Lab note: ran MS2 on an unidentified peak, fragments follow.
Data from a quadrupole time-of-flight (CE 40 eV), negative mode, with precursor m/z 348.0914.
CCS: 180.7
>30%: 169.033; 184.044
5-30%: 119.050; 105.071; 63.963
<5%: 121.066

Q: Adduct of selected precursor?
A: [M-H]-
Q: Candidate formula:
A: C17H19NO5S
Q: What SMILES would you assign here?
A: c1cccc(CC)c1S(=O)(=O)NC(Cc1ccc(O)cc1)C(=O)O
